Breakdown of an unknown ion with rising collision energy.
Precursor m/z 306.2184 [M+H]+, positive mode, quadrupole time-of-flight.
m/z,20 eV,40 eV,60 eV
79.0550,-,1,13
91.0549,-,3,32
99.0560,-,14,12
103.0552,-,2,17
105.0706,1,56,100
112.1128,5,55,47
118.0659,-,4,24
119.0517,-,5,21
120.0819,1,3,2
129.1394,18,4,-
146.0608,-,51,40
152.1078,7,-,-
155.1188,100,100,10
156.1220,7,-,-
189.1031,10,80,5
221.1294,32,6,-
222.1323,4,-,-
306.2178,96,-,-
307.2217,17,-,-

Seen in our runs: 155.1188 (C8H15N2O+) tops the low-energy scan, 105.0706 (C8H9+) tops the high-energy scan.
FORMULA: C17H27N3O2
SMILES: COCc1ccccc1CNC(=O)NCCN1CCCCC1
NAME: 3-{[2-(methoxymethyl)phenyl]methyl}-1-[2-(piperidin-1-yl)ethyl]urea
